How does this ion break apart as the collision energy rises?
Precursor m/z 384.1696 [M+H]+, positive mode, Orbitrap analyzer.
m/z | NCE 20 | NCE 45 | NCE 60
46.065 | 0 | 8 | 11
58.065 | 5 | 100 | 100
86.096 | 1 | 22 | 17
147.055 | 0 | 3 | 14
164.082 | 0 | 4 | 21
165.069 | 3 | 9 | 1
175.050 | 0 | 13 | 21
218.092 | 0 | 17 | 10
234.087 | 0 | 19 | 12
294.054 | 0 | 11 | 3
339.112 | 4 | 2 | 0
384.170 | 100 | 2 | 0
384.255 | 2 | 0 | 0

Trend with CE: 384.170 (C16H26N5O4S+) dominant early, 58.065 (C3H8N+) dominant late.
Formula	C16H25N5O4S
Smiles	Cc1oc(-c2[nH]ncc2C(=O)N(C)C)cc1S(=O)(=O)NCCCN(C)C
Name	5-(4-{[3-(DIMETHYLAMINO)PROPYL]SULFAMOYL}-5-METHYLFURAN-2-YL)-N,N-DIMETHYL-1H-PYRAZOLE-4-CARBOXAMIDE
